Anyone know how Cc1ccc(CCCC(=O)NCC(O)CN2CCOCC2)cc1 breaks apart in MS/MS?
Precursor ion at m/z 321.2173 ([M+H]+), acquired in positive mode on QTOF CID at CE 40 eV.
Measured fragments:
161.097(100) (C11H13O+)
126.092(69) (C7H12NO+)
105.070(50) (C8H9+)
234.149(34) (C14H20NO2+)
144.103(31) (C7H14NO2+)
100.076(28) (C5H10NO+)
143.086(27) (C11H11+)
98.097(8) (C6H12N+)
119.086(7) (C9H11+)
114.092(7) (C6H12NO+)
128.062(7) (C10H8+)
133.102(6) (C10H13+)
